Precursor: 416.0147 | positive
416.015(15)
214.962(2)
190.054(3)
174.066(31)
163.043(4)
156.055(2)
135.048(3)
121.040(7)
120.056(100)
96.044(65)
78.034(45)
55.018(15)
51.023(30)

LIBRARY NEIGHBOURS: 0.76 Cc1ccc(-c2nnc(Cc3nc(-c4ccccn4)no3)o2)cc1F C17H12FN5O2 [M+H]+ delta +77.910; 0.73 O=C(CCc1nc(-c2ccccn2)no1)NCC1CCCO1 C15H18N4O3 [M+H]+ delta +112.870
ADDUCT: [M+H]+
NEUTRAL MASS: 415.0080
FORMULA: C17H11BrFN5O2
PRECURSOR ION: C17H12BrFN5O2+
SMILES: Fc1ccc(Br)cc1-c1noc(CCc2nc(-c3ccccn3)no2)n1
INSTRUMENT: Orbitrap ID-X, MSn scans merged into one pseudo-MS2
COLLISION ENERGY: NCE 20/30/40/45/60 merged
